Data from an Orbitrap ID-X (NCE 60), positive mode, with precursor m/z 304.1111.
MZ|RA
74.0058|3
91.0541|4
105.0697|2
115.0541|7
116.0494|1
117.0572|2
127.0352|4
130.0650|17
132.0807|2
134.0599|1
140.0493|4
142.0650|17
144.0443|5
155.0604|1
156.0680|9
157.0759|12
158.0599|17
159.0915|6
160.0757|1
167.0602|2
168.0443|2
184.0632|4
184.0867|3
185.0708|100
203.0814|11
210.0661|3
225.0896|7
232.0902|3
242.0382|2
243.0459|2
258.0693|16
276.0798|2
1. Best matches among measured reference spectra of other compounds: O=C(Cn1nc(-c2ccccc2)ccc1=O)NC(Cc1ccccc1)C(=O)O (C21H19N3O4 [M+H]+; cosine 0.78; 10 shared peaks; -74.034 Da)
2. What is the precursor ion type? [M+H]+
3. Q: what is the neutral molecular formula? C15H17N3O2S
4. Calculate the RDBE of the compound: 9
5. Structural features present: ester, aniline nitrogen, thioether, benzene ring, pyrimidine
6. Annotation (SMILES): CCOC(=O)c1cnc(SC)nc1Nc1ccccc1C
